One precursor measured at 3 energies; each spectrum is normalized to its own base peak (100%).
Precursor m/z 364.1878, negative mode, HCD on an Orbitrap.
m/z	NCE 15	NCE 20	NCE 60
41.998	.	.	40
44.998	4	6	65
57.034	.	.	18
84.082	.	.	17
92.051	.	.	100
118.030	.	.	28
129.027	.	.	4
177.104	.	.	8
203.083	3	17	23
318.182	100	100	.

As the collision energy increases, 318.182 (C17H24N3O3-) gives way to 92.051 (C6H6N-) as the dominant ion.
1. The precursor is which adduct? [M+HCOO]-
2. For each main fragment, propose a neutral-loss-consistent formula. 318.182 C17H24N3O3-, 203.083 C11H11N2O2-, 118.030 C7H4NO-, 92.051 C6H6N-, 84.082 C5H10N-, 57.034 C3H5O-, 41.998 CNO-
3. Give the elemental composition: C17H25N3O3
4. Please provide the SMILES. CCCNC(=O)c1cccc(NC(=O)N2CCOCC(C)C2)c1
